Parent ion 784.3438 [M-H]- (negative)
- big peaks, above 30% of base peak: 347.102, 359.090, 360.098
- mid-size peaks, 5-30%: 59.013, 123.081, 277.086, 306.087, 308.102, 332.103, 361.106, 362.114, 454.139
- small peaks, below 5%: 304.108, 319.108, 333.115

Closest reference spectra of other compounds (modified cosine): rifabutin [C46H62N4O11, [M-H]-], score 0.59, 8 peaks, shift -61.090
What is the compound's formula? C43H51N3O11
Determine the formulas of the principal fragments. 59.013 C2H3O2-
Present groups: ester; lactam; ketone; phenol; alcohol; methoxy; benzene ring
What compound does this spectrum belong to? Rifaximin
Report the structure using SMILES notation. c1(O)c(C)c2c3c4c1c(O)c(c1c4nc4cc(C)ccn41)NC(=O)C(C)=CC=CC(C)C(O)C(C)C(O)C(C)C(OC(C)=O)C(C)C(OC)C=COC(C)(O2)C3=O
Instrument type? Orbitrap ID-X
CE: NCE 60%
